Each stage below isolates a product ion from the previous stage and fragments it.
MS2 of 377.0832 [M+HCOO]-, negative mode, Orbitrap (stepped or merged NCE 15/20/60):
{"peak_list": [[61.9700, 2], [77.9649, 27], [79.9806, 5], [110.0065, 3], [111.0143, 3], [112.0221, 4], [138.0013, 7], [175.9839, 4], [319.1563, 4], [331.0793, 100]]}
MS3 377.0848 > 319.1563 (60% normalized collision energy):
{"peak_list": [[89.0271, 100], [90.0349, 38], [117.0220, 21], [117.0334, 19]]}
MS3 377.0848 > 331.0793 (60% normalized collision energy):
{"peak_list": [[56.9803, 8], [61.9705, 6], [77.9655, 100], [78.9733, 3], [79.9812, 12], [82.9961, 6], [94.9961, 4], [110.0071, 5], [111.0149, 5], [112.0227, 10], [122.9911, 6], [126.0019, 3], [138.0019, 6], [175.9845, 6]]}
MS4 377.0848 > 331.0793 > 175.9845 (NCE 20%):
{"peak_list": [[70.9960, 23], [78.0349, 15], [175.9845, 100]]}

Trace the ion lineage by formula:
C14H21N2O6S2- -(CH2O2)-> C13H19N2O4S2- -(C8H13NO2)-> C5H6NO2S2-
{"formula": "C13H20N2O4S2", "smiles": "Cc1cc(S(N)(=O)=O)sc1C(=O)N(C)CC1CCCOC1"}
